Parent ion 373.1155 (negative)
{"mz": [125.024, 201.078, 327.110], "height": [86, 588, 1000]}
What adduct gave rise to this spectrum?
[M+HCOO]-
Which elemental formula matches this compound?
C16H16N4O4
What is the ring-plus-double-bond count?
11
Proposed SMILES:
COc1coc(C(=O)NCCCc2nnc3ccccn23)cc1=O
Instrument:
Orbitrap ID-X
CE:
NCE 20
